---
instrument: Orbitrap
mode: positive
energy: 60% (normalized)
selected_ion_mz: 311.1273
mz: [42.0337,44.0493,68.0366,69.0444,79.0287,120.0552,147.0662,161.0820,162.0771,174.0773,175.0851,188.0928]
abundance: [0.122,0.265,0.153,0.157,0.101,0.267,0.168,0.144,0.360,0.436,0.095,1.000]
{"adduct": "[M+H]+", "neutral_mass": "310.1212", "formula": "C12H18N6O2S", "fragments": "188.0928 C9H10N5+; 174.0773 C8H8N5+; 162.0771 C7H8N5+", "smiles": "CCCS(=O)(=O)NCCNc1ccc(-n2cccn2)nn1", "name": "N-(2-((6-(1H-pyrazol-1-yl)pyridazin-3-yl)amino)ethyl)propane-1-sulfonamide"}
